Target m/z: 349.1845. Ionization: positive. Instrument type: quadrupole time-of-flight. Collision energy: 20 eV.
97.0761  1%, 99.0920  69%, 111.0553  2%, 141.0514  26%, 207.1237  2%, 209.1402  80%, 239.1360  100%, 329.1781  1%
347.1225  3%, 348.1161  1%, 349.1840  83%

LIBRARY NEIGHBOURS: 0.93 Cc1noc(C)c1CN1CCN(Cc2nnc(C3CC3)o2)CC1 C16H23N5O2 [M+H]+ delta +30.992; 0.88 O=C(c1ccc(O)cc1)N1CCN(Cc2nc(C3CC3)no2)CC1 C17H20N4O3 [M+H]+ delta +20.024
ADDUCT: [M+H]+
CANDIDATE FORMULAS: C18H22F2N4O (+3.0 ppm), C10H26F2N6O3S (+4.9 ppm), C13H28F3N2O3P (-5.0 ppm); 42 CHNOPSFCl formulas within 10 ppm
FORMULA: C18H22F2N4O
PRECURSOR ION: C18H23F2N4O+
FRAGMENTS: 239.1360 C13H17F2N2+, 209.1402 C10H17N4O+, 141.0514 C8H7F2+, 99.0920 C5H11N2+
SMILES: CC(c1ccc(F)cc1F)N1CCN(Cc2nnc(C3CC3)o2)CC1
